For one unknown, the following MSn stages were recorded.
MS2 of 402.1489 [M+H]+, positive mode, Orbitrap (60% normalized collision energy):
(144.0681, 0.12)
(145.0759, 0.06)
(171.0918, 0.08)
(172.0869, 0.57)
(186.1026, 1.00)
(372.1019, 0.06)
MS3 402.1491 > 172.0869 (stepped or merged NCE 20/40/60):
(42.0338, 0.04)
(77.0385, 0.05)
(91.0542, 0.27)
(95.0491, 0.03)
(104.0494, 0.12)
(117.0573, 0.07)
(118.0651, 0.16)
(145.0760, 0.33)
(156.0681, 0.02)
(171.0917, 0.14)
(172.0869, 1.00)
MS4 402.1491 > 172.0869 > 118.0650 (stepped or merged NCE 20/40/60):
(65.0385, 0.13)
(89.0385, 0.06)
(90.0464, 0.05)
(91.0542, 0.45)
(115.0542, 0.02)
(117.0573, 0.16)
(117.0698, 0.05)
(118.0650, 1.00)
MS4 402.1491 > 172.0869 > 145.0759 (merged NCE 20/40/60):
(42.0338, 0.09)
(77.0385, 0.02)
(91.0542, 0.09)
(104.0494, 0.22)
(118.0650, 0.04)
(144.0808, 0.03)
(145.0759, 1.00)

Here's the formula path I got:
C20H24N3O4S+ -(C10H14O4S)-> C10H10N3+ -(C2H2N2)-> C8H8N+
C20H24N3O4S+ -(C10H14O4S)-> C10H10N3+ -(CHN)-> C9H9N2+
Formula: C20H23N3O4S
Smiles: COc1cc(S(=O)(=O)NC(C)c2ccc(-n3ccnc3)cc2)c(OC)cc1C
